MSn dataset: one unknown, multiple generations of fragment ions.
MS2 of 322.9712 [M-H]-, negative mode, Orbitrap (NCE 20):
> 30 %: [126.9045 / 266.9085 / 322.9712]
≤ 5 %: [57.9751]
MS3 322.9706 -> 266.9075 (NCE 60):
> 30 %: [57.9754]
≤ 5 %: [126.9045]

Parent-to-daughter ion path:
C9H12IN2OS- -(C4H8)-> C5H4IN2OS-
{"formula": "C9H13IN2OS", "smiles": "CCCCSc1nc(=O)c(I)c(C)[nH]1"}
